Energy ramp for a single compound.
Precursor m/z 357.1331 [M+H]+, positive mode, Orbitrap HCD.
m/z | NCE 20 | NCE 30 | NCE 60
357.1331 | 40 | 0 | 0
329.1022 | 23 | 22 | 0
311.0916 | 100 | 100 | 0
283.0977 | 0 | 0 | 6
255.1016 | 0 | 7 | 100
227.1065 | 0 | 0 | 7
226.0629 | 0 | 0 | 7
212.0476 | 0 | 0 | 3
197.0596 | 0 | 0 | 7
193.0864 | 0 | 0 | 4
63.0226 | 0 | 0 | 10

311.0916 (C18H15O5+) rules the low-energy spectrum, and 255.1016 (C16H15O3+) rules the high-energy one.
fragments: 329.1022 C18H17O6+, 311.0916 C18H15O5+, 255.1016 C16H15O3+
formula: C20H20O6
class: Organoheterocyclic compounds > Benzopyrans > 1-benzopyrans
smiles: O(C)c1cc2occ(-c3ccc(C(=O)OCC)o3)c(=O)c2cc1CCC
